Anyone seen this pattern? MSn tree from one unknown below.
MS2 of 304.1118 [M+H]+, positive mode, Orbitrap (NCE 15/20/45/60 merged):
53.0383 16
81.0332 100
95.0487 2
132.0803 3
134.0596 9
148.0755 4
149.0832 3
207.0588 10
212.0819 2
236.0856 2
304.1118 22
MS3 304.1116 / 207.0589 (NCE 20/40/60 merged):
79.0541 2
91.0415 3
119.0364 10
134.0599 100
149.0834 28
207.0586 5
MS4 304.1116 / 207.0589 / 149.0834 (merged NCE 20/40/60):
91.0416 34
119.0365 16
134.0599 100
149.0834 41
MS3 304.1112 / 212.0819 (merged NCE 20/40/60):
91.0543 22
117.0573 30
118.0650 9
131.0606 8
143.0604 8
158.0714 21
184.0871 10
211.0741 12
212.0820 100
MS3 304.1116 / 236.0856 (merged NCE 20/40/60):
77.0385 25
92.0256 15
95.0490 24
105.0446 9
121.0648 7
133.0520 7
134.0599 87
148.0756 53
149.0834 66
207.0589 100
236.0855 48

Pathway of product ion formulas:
C15H18N3O2S+, minus C5H7NO gives C10H11N2OS+, minus CNS gives C9H11NO+
C15H18N3O2S+, minus C4H4O gives C11H14N3OS+
Predicted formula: C15H17N3O2S. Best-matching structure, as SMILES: COc1ccc(C(C)=NNC(=S)NCc2ccco2)cc1.
